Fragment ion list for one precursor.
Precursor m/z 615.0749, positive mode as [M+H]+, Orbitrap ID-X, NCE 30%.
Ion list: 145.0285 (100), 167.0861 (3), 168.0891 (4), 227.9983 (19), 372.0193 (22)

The [M+H]+ assignment implies a neutral mass of 615.0749 - 1.0073 = 614.0676 Da.
Accurate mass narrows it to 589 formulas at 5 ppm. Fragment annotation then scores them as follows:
C31H15ClN8O3S 0.0 ppm, 100%
C28H18N6O7S2 -0.4 ppm, 100%
C33H12F2N4O7 +0.4 ppm, 100%
C29H24Cl2N2O7S -0.8 ppm, 100%
Fragment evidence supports C29H24Cl2N2O7S and C28H18N6O7S2 equally; accepted formula C29H24Cl2N2O7S at -0.8 ppm with RDBE 18.
What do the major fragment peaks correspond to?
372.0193 C19H12Cl2NO3+, loss of C10H13NO4S
227.9983 C10H8Cl2NO+, loss of C19H17NO6S
145.0285 C9H5O2+, loss of C20H20Cl2N2O5S
Into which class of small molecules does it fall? Organic acids and derivatives > Carboxylic acids and derivatives > Amino acids, peptides, and analogues
Everything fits Lifitegrast, C29H24Cl2N2O7S, SMILES CS(=O)(=O)c1cccc(CC(NC(=O)c2c(Cl)cc3c(c2Cl)CCN(C(=O)c2ccc4ccoc4c2)C3)C(=O)O)c1.
